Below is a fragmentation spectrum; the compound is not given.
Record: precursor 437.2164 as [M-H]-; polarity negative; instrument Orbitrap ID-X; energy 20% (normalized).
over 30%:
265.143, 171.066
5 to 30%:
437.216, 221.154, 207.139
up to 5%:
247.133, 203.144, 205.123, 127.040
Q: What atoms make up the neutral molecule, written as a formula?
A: C23H34O8
Q: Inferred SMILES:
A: CC(O)C(O)C=CC=CC(=O)OC1C=C(C(=O)O)C(O)(CO)C2(C)CCCC(C)(C)C12
